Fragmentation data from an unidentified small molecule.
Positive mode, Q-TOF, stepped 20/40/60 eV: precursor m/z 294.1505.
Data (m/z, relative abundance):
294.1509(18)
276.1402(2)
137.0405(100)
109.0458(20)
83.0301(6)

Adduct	[M+H]+
Neutral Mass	293.1427
Precursor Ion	C16H21FNO3+
Fragments	137.0405 C8H6FO+; 109.0458 C7H6F+
Diagnostic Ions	109.0458 = fluorobenzyl
Formula	C16H20FNO3
Rdbe	7
Groups	carboxylic acid, amide, benzene ring, aryl fluoride
Smiles	Cc1ccc(C(=O)N2CCCC(CC(=O)O)CC2)c(F)c1
